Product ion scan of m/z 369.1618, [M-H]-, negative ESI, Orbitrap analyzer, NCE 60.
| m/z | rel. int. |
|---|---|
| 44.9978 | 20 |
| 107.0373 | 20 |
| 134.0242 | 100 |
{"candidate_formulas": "C21H23FN2O3 (-0.5 ppm), C18H27ClF4O (+1.1 ppm), C15H29Cl2FN4O (-3.2 ppm), C17H32Cl2O4 (+3.5 ppm); 38 CHNOPSFCl formulas within 5 ppm", "formula": "C21H23FN2O3", "smiles": "O=C(Nc1ccc2c(c1)OCO2)C1CCN(C(C)c2ccccc2F)CC1"}
